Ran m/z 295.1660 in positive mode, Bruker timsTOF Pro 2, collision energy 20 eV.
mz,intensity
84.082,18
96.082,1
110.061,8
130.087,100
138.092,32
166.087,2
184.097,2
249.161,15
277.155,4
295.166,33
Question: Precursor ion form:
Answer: [M+H]+
Question: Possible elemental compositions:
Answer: C15H28ClFS (+1.0 ppm), C15H22N2O4 (+2.6 ppm), C14H27ClO4 (-3.6 ppm); 22 CHNOPSFCl formulas within 10 ppm
Question: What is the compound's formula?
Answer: C15H22N2O4
Question: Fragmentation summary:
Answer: 138.092 C8H12NO+; 130.087 C6H12NO2+; 84.082 C5H10N+
Question: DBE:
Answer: 6
Question: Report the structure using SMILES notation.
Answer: Cc1noc(C)c1CC(C)C(=O)N1CCCCC1C(=O)O
